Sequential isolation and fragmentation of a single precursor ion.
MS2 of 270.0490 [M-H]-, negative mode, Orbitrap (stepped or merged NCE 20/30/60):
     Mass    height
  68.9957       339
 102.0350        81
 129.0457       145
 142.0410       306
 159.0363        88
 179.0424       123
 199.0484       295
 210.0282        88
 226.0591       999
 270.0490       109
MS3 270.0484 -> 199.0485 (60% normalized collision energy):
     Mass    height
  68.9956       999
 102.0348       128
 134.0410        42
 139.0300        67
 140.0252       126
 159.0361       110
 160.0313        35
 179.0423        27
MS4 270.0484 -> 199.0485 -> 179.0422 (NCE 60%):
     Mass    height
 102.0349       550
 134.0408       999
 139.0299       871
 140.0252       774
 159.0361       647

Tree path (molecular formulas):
C11H7F3N3O2- -(C2HNO2)-> C9H6F3N2- -(FH)-> C9H5F2N2-
What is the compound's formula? C11H8F3N3O2
Known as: 2-{[2-(trifluoromethyl)quinazolin-4-yl]amino}acetic acid
Structure, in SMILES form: N(CC(=O)O)c1nc(C(F)(F)F)nc2ccccc12
